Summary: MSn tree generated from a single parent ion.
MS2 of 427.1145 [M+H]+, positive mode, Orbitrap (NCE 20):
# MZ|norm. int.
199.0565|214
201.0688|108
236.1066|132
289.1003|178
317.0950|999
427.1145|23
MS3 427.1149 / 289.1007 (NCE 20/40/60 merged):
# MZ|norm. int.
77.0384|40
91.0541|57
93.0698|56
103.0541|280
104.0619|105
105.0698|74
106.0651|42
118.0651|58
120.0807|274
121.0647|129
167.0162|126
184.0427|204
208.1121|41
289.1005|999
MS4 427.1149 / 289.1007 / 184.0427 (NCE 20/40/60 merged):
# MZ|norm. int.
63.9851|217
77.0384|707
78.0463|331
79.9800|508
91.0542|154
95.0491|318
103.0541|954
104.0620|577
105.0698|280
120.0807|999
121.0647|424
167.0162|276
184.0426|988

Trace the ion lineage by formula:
C22H23N2O3S2+, minus C7H6OS gives C15H17N2O2S+, minus C7H7N gives C8H10NO2S+
{"formula": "C22H22N2O3S2", "class": "Benzene and substituted derivatives / Benzenesulfonamides", "smiles": "NS(=O)(=O)c1ccc(CCNC(=O)C(Sc2ccccc2)c2ccccc2)cc1"}
